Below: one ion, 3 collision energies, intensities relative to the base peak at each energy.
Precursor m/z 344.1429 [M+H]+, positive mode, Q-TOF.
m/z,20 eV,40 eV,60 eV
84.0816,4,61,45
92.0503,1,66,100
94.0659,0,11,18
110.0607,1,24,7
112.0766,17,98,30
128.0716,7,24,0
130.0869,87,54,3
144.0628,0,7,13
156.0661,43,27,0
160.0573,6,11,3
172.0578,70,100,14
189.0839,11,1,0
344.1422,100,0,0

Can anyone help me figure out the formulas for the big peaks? 189.0839 C8H11F2N2O+; 172.0578 C8H8F2NO+; 160.0573 C7H8F2NO+; 144.0628 C7H8F2N+; 130.0869 C6H12NO2+; 128.0716 C6H10NO2+; 112.0766 C6H10NO+; 84.0816 C5H10N+. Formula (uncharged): C15H19F2N3O4. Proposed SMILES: O=C(O)C1CCN(C(=O)NCc2cccnc2OCC(F)F)CC1.
